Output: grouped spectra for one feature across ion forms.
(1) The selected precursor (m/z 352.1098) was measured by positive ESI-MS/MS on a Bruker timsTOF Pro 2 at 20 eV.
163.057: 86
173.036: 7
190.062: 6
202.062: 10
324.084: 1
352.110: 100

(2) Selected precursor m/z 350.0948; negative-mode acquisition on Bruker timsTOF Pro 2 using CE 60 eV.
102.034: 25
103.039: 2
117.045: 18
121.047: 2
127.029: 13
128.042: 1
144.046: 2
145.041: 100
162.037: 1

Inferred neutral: 351.1025 from 352.1098 as [M+H]+; 351.1021 from 350.0948 as [M-H]-
- Suggest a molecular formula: C19H14FN3O3
- Which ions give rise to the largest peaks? from the [M-H]- precursor, 145.041 C8H5N2O-, 127.029 C8H3N2-, 117.045 C7H5N2-
- Annotation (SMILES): c1cccc2c(=O)[nH]nc(C(=O)NCc3oc4ccc(F)cc4c3C)c12
- What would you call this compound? N-[(5-fluoro-3-methyl-1-benzofuran-2-yl)methyl]-4-oxo-3,4-dihydrophthalazine-1-carboxamide
